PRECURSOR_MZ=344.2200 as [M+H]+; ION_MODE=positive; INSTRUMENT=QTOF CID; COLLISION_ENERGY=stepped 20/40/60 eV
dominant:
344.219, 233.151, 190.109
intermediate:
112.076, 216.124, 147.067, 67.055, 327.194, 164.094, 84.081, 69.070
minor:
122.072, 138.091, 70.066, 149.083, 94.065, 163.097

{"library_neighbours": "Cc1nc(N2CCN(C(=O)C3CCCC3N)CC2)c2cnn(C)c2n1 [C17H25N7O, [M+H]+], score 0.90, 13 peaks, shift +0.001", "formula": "C17H25N7O", "smiles": "N1(C(=O)C2CCC(N)C2)CCN(c2nc(C)nc3c2cnn3C)CC1"}
